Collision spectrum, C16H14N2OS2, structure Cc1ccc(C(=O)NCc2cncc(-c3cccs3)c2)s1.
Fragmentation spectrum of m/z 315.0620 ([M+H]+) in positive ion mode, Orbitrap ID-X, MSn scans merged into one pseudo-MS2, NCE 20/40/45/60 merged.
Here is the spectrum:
44.9794;0.08
53.0385;0.40
68.9792;0.03
95.0490;0.02
97.0105;0.09
103.0541;0.04
121.0105;0.02
125.0054;0.80
130.0650;0.05
147.0261;0.09
173.0294;0.10
174.0372;0.22
189.0481;0.04
217.0432;0.03
297.0518;0.05
315.0621;1.00
